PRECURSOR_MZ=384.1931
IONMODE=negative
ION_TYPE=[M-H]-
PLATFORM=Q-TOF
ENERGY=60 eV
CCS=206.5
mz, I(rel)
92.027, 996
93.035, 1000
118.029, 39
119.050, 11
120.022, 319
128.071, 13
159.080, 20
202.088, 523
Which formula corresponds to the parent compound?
C21H27N3O4
Structure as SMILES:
CCNC(=O)C1(NC(=O)c2ccc(OCc3c(C)noc3C)cc2)CCCC1
